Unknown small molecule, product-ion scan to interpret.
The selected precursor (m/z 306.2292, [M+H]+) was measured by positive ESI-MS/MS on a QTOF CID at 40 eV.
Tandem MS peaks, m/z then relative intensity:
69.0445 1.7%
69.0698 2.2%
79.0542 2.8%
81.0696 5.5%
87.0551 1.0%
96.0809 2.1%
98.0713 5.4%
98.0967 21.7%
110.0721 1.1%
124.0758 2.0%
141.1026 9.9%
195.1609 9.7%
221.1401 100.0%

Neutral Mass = 305.2216
Precursor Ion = C16H28N5O+
Fragments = 221.1401 C11H17N4O+, 195.1609 C10H19N4+, 141.1026 C7H13N2O+, 98.0967 C6H12N+, 81.0696 C6H9+
Diagnostic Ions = 69.0698 = prenyl cation
Formula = C16H27N5O
Rdbe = 6
Groups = urea; piperidine; prenyl
Smiles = CC(C)=CCNC(=O)N1CCCC(Cn2nc(C)nc2C)C1
